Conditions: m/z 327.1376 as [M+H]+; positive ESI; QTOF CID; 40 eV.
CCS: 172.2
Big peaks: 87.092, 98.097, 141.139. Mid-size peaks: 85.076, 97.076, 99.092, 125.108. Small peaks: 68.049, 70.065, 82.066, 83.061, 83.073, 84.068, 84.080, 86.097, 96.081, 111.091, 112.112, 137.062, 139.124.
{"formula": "C15H22N2O4S", "fragments": "141.139 C8H17N2+; 125.108 C7H13N2+; 99.092 C5H11N2+; 98.097 C6H12N+; 87.092 C4H11N2+", "smiles": "N1(CC2CC2)CCN(S(=O)(=O)c2c(O)cccc2OC)CC1"}
